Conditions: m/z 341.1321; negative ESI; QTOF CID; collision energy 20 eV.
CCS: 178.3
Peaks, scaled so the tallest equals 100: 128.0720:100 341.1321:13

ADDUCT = [M-H]-
NEUTRAL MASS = 342.1391
FORMULA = C16H20F2N2O4
SMILES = O=C(O)C1CCCN(C(=O)NCCc2ccccc2OC(F)F)C1
